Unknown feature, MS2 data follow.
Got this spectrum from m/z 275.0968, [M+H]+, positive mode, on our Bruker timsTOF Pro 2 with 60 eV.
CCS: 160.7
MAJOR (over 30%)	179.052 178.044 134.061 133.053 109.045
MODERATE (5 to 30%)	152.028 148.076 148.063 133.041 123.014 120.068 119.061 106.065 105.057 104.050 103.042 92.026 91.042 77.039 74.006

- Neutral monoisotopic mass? 274.0888
- Precursor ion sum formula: C13H15N4OS+
- What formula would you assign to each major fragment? 178.044 C8H8N3S+, 152.028 C6H6N3S+, 77.039 C6H5+
- What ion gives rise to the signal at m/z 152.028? C6H6N3S+
- Precursor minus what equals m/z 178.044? C5H7NO
- Which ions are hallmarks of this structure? 77.039 = phenyl
- Give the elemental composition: C13H14N4OS
- Unsaturation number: 9
- List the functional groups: methoxy, nitrile, thioether, benzene ring
- Connectivity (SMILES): COc1ccc(-c2nnc(SCCC#N)n2C)cc1
- Compound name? 3-{[5-(4-methoxyphenyl)-4-methyl-4H-1,2,4-triazol-3-yl]sulfanyl}propanenitrile
